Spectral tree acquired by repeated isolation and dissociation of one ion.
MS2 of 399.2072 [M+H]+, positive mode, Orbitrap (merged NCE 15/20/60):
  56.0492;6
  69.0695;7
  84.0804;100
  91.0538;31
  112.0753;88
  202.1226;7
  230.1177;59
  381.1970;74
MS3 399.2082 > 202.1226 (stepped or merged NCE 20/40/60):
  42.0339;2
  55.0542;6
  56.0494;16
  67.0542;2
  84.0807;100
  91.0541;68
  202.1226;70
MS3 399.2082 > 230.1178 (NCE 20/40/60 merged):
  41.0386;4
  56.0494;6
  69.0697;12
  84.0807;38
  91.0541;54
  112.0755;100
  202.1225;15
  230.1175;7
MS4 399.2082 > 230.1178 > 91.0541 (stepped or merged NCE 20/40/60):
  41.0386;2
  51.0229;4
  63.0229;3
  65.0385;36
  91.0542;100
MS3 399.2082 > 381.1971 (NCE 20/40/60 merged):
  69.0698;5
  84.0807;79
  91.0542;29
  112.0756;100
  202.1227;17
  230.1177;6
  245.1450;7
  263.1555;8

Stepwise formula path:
C23H28FN2O3+ -(C10H12FNO2)-> C13H16NO+
C23H28FN2O3+ -(C9H12FNO)-> C14H16NO2+ -(C7H9NO2)-> C7H7+
C23H28FN2O3+ -(H2O)-> C23H26FN2O2+
- Best-fit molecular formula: C23H27FN2O3
- Candidate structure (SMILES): CC(O)(CNC(=O)C1CCCN(C(=O)Cc2ccccc2)C1)c1ccc(F)cc1
